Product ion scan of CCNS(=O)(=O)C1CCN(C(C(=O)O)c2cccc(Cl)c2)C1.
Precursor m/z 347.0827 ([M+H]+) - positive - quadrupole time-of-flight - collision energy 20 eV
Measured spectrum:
intense (above 30% of base peak)	238.064 [C12H13ClNO2+]; 301.078 [C13H18ClN2O2S+]; 347.084 [C14H20ClN2O4S+]
moderate (5-30%)	169.006 [C6H5N2O2S+]; 179.086
faint (below 5%)	141.011 [C5H5N2OS+]; 192.059 [C11H11ClN+]; 274.031 [C11H13ClNO3S+]
Collision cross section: 176.6
